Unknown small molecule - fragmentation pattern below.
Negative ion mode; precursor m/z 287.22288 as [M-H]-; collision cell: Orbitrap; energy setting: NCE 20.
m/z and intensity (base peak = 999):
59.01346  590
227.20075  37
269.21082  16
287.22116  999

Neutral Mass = 288.2301
Precursor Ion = C16H31O4-
Fragments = 227.20075 C14H27O2-, 59.01346 C2H3O2-
Neutral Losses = C2H4O2 (acetic acid) to 227.20075
Diagnostic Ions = 59.01346 = acetate or sugar cross-ring ion
Formula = C16H32O4
Rdbe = 1
Class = Fatty Acyls / Fatty acids and conjugates
Groups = carboxylic acid, alcohol, long alkyl chain
Smiles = CC(O)CCCCCCCCCCCC(O)CC(=O)O
Name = 3,15-dihydroxyhexadecanoic acid
